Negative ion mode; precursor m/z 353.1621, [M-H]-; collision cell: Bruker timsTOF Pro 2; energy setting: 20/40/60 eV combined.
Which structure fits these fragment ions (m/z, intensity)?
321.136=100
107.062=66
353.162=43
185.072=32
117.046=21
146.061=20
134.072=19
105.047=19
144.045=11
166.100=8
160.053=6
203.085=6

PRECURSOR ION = C19H21N4O3-
NEUTRAL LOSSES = CH4O (methanol) to 321.136
FORMULA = C19H22N4O3
RDBE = 11
SMILES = COC1CC(c2ncc[nH]2)N(C(=O)CN2C(=O)CCc3ccccc32)C1
NAME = 1-{2-[(2S,4R)-2-(1H-imidazol-2-yl)-4-methoxypyrrolidin-1-yl]-2-oxoethyl}-1,2,3,4-tetrahydroquinolin-2-one
